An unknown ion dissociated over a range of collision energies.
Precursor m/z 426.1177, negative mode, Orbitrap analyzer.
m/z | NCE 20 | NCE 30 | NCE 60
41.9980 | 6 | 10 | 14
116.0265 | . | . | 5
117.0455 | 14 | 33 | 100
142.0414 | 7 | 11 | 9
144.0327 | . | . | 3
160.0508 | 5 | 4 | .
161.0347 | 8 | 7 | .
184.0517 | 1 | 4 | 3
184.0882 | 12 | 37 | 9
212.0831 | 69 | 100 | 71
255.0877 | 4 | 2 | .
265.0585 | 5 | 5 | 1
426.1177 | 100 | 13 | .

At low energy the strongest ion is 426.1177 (C21H15F3N5O2-), but at high energy 117.0455 (C7H5N2-) outgrows it.
1. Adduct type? [M-H]-
2. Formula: C21H16F3N5O2
3. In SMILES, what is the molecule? O=C(c1n[nH]c2ccccc12)N1CCCC1c1nc(-c2cccc(C(F)(F)F)c2)no1
4. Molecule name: 3-(2-{3-[3-(TRIFLUOROMETHYL)PHENYL]-1,2,4-OXADIAZOL-5-YL}PYRROLIDINE-1-CARBONYL)-1H-INDAZOLE
